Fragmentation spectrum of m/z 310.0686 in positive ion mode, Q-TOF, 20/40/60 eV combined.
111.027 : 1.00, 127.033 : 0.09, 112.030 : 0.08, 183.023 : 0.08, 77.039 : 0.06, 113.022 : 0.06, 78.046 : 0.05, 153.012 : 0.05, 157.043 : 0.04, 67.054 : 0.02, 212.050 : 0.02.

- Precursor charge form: [M+H]+
- Determine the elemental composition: C13H15N3O2S2
- Precursor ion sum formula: C13H16N3O2S2+
- Structure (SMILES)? Cc1ccc(CNC(=O)Nc2nc3c(s2)COCC3)s1
